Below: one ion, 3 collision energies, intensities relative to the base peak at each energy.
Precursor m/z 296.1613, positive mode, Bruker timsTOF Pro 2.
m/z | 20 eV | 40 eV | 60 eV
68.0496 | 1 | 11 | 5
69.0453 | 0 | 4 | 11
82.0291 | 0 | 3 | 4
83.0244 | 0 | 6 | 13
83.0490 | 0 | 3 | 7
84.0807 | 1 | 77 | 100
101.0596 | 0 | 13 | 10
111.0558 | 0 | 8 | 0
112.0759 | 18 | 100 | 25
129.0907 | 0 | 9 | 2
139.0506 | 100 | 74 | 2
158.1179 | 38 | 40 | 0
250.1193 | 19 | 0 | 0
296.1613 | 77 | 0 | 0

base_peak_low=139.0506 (C6H7N2O2+); base_peak_high=84.0807 (C5H10N+)
1. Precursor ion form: [M+H]+
2. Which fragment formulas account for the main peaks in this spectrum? 250.1193 C12H16N3O3+, 158.1179 C8H16NO2+, 139.0506 C6H7N2O2+, 112.0759 C6H10NO+, 101.0596 C5H9O2+, 84.0807 C5H10N+, 83.0244 C3H3N2O+, 69.0453 C3H5N2+
3. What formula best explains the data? C14H21N3O4
4. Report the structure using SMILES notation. N1(C(=O)CCc2nc(C)no2)CCCC(C(=O)OCC)C1
